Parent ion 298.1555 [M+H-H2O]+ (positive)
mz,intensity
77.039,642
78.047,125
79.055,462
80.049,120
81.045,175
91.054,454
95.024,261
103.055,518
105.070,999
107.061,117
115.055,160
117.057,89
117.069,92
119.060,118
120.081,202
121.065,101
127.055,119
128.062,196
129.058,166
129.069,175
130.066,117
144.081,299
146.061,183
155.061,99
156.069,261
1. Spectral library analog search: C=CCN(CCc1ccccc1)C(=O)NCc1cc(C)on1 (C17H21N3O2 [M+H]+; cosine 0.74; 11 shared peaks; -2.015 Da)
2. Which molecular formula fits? C17H21N3O3
3. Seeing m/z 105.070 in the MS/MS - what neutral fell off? C9H11N3O2
4. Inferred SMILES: O=C(NCc1cccc(CO)c1)C1CCCOC1c1cn[nH]c1
5. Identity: (2R,3R)-N-{[3-(hydroxymethyl)phenyl]methyl}-2-(1H-pyrazol-4-yl)oxane-3-carboxamide
6. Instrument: Bruker timsTOF Pro 2
7. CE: 60 eV
8. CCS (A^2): 163.4
